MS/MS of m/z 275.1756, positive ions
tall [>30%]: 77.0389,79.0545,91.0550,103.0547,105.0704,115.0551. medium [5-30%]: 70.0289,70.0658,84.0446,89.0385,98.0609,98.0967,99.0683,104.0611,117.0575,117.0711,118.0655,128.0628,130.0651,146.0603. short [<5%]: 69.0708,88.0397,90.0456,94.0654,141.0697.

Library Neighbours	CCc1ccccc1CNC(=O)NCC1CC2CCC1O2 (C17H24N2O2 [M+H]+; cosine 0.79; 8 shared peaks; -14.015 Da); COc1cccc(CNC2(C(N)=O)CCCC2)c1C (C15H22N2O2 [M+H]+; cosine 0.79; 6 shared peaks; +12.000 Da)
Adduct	[M+H-CH3OH]+
Neutral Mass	306.1943
Formula	C17H26N2O3
Diagnostic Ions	91.0550 = benzyl/tropylium, 77.0389 = phenyl
Groups	methoxy; urea; benzene ring; morpholine
Smiles	CCC1(C)CN(C(=O)NCc2cccc(COC)c2)CCO1
Instrument	Bruker timsTOF Pro 2
Collision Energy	60 eV
Ccs	164.9
